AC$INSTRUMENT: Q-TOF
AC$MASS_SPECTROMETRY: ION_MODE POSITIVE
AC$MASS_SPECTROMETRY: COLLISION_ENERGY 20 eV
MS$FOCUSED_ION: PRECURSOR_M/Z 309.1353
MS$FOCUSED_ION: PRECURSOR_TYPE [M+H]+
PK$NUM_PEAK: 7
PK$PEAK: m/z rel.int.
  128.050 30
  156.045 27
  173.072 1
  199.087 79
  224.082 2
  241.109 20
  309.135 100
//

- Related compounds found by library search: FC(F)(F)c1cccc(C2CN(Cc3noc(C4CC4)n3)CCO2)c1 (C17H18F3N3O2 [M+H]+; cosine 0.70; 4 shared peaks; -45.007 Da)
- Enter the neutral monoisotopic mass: 308.1273
- Possible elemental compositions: C14H17FN4O3 (-1.4 ppm), C17H16N4O2 (+2.3 ppm), C9H20F4N4OS (-4.5 ppm), C10H21FN6S2 (+8.8 ppm); 36 CHNOPSFCl formulas within 10 ppm
- Elemental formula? C17H16N4O2
- List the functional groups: amide; benzene ring; pyridine
- Propose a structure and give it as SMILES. CN(Cc1noc(C2CC2)n1)C(=O)c1ccc2ccccc2n1
